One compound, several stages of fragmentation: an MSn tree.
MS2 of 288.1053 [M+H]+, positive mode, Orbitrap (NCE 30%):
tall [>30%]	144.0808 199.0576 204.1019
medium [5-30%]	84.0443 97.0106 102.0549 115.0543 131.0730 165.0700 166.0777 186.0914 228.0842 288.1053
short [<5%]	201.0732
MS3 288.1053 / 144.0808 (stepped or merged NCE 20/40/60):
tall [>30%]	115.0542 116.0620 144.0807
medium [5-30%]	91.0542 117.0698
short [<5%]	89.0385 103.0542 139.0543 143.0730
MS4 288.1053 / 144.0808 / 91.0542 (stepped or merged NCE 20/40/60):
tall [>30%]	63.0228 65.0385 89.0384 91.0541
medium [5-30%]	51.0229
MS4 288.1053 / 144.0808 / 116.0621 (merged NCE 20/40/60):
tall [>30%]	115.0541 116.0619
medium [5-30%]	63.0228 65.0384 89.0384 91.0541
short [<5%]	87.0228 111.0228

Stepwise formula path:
C16H18NO2S+, minus C6H8O2S gives C10H10N+, minus C3H3N gives C7H7+
C16H18NO2S+, minus C6H8O2S gives C10H10N+, minus CH2N gives C9H8+
Question: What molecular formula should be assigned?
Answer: C16H17NO2S
Question: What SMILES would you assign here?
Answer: O=C(O)CCN1CCc2ccccc2C1c1cccs1
